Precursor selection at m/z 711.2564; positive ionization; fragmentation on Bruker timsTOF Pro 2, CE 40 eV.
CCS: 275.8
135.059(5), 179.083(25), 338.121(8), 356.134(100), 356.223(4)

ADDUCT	[2M+H]+
FORMULA	C15H16F3N5O2
SMILES	CC1Cc2c(C(=O)NCc3ncc(C(F)(F)F)cn3)n[nH]c2C(C)O1
